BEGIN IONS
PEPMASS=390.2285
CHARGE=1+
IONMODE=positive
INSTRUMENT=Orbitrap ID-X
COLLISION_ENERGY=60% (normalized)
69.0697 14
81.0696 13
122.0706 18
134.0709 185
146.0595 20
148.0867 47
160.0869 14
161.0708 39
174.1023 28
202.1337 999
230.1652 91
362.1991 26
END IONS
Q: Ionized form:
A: [M+H]+
Q: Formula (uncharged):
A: C23H27N5O
Q: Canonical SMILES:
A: Cc1nc2ccccc2c(=O)n1CC1CCN(c2cc(C3CCC3)ncn2)CC1
